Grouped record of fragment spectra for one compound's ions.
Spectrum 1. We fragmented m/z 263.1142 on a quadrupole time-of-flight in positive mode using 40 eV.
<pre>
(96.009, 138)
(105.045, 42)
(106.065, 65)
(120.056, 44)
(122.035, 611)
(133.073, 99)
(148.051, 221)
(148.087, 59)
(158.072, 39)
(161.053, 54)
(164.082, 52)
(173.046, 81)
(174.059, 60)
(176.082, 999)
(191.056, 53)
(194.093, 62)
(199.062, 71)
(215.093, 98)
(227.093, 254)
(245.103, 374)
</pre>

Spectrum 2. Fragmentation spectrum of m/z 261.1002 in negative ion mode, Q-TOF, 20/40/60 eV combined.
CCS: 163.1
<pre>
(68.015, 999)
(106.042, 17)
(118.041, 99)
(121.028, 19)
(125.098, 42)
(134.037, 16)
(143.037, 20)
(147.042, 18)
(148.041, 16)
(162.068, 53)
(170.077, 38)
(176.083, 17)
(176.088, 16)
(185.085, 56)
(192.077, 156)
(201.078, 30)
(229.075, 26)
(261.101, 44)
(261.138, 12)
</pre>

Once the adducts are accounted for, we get 262.1069 from 263.1142 as [M+H]+, 262.1075 from 261.1002 as [M-H]-.
Chemical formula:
C12H14N4O3
Annotated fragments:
from the [M+H]+ precursor, 245.103 C12H13N4O2+, 227.093 C12H11N4O+, 176.082 C9H10N3O+, 148.051 C7H6N3O+, 122.035 C5H4N3O+
Structure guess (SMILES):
O=C(Nc1cc(C2CCCOC2)[nH]n1)c1ccon1
